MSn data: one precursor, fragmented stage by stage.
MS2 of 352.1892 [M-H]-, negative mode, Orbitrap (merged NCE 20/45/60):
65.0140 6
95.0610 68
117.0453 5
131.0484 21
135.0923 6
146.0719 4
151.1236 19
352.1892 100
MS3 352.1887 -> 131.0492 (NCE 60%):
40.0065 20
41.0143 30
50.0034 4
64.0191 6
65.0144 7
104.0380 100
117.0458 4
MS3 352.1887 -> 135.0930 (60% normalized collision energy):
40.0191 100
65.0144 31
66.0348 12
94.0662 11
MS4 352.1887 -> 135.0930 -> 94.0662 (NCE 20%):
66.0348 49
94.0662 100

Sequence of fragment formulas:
C18H22N7O- -(C10H11N5O)-> C8H11N2- -(C2H3N)-> C6H8N-
Formula	C18H23N7O
Smiles	CCc1c(C(=O)Nc2cccc(-c3nnnn3C)c2)cnn1C(C)(C)C
